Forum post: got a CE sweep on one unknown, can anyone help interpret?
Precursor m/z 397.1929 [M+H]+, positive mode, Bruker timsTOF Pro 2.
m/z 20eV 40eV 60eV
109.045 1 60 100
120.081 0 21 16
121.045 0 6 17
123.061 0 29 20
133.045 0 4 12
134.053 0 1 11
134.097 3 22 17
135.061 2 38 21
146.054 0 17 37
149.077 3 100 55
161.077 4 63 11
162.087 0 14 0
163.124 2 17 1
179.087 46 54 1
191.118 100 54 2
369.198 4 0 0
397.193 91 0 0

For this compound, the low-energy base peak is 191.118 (C11H15N2O+) and the high-energy base peak is 109.045 (C7H6F+).
- Propose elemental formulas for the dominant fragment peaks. 191.118 C11H15N2O+, 179.087 C11H12FO+, 161.077 C11H10F+, 149.077 C10H10F+, 146.054 C10H7F+, 135.061 C9H8F+, 134.053 C9H7F+, 133.045 C9H6F+
- Deduce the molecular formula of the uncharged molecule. C23H25FN2O3
- SMILES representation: Cc1ccc(N2CCN(C(=O)C3(c4cccc(F)c4)CCOCC3)CC2=O)cc1
